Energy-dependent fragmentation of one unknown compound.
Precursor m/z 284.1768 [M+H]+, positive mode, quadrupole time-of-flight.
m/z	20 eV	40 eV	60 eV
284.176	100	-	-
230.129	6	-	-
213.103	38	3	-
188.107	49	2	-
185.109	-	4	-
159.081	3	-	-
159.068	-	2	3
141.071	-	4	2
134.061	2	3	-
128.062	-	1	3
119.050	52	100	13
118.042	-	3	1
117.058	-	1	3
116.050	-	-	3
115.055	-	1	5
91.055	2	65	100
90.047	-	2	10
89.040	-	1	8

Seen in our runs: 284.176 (C17H22N3O+) tops the low-energy scan, 91.055 (C7H7+) tops the high-energy scan.
fragments: 213.103 C13H13N2O+, 188.107 C12H14NO+, 119.050 C8H7O+, 91.055 C7H7+, 90.047 C7H6+
formula: C17H21N3O
smiles: Cc1cc(C)n(Cc2cccc(C(=O)NCC3CC3)c2)n1
